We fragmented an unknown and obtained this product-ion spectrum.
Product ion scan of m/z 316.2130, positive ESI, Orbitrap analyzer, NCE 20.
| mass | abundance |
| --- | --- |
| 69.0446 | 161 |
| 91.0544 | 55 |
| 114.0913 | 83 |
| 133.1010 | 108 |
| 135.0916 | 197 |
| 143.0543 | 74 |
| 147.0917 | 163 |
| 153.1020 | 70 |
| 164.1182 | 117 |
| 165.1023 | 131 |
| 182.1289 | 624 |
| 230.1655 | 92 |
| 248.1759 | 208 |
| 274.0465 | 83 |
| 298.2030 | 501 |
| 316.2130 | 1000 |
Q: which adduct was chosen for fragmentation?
[M+H]+
Molecular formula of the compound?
C17H25N5O
What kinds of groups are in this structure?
alcohol; secondary amine; pyrazole
Identify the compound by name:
rac-(1R,2R)-2-{[(5-cyclobutyl-1H-pyrazol-3-yl)methyl]amino}-4-[(1H-pyrazol-1-yl)methyl]cyclopentan-1-ol
Structural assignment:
OC1CC(Cn2cccn2)CC1NCc1cc(C2CCC2)[nH]n1
